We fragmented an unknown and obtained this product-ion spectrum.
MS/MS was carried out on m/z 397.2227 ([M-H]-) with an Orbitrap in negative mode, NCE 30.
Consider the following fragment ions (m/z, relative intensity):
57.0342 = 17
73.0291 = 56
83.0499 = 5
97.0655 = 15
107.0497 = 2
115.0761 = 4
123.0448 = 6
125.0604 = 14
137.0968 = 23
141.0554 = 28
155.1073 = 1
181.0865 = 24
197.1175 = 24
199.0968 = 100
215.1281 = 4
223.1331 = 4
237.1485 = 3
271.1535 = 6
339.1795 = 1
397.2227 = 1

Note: [M-H]- assumed; M = 397.2227 + 1.0073 = 398.2300 Da.
33 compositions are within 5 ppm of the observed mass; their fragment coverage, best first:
C21H34O7 -1.2 ppm, 100%
C19H36F2O4S -0.7 ppm, 89%
C15H35N4O6P +1.4 ppm, 89%
C14H31FN6O6 +2.7 ppm, 89%
C14H34N6O5S -2.9 ppm, 89%
Formula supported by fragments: C21H34O7, -1.2 ppm, RDBE 5.
Peak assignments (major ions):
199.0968 C10H15O4-, loss of C11H18O3
197.1175 C11H17O3-, loss of C10H16O4
181.0865 C10H13O3-, loss of C11H20O4
141.0554 C7H9O3-, loss of C14H24O4
137.0968 C9H13O-, loss of C12H20O6
125.0604 C7H9O2-, loss of C14H24O5
97.0655 C6H9O-, loss of C15H24O6
73.0291 C3H5O2-, loss of C18H28O5
57.0342 C3H5O-, loss of C18H28O6
Which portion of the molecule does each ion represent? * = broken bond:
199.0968 *OC(=O)C(C)C1CCC(CC(C)=O)O1
197.1175 *C(CC)CC1CCC(C(C)C(=O)O)O1
181.0865 *C(=O)C(C)C1CCC(CC(C)=O)O1
141.0554 *C1CCC(C(C)C(=O)O)O1
With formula C21H34O7, the structure that explains the spectrum is CCC(CC1CCC(C(C)C(=O)O)O1)OC(=O)C(C)C1CCC(CC(C)=O)O1.
What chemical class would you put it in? Dicarboxylic acids and derivatives
